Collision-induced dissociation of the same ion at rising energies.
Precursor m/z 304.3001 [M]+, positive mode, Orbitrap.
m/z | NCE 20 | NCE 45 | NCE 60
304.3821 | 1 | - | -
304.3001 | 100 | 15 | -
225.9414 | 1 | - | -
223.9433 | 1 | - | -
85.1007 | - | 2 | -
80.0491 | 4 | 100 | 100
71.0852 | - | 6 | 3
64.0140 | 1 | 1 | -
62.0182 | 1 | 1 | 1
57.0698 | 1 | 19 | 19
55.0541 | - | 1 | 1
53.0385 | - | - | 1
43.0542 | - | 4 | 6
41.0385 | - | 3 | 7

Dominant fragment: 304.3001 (C21H38N+) at low energy, 80.0491 (C5H6N+) at high energy.
formula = C21H38N+
smiles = CCCCCCCCCCCCCCCC[n+]1ccccc1
name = Cetylpyridinium
